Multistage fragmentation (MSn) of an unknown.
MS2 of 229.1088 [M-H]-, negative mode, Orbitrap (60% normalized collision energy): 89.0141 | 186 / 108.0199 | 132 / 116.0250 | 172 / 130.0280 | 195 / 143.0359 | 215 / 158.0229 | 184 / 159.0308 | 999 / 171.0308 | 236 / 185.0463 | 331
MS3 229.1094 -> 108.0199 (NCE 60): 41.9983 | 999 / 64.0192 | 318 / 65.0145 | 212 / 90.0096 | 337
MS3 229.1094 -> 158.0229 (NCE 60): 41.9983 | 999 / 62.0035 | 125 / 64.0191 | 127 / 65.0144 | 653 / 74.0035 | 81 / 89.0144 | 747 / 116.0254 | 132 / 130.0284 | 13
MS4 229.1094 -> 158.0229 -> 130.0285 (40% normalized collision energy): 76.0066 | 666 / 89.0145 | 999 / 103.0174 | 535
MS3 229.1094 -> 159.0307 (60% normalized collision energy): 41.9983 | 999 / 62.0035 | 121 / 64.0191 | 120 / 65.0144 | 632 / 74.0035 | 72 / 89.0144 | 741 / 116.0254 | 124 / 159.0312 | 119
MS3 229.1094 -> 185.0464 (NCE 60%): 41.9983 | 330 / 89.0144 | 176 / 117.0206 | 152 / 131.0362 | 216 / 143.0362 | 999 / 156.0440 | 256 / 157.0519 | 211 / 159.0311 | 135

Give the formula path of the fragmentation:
C12H13N4O- -(C5H11)-> C7H2N4O- -(CO)-> C6H2N4-
C12H13N4O- -(C5H10)-> C7H3N4O-
C12H13N4O- -(C3H8)-> C9H5N4O-
Question: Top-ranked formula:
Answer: C12H14N4O
Question: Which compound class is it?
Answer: Organoheterocyclic compounds > Imidazopyrazines
Question: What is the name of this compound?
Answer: Tirasemtiv
Question: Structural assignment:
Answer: C#Cc1cnc2[nH]c(=O)n(C(CC)CC)c2n1
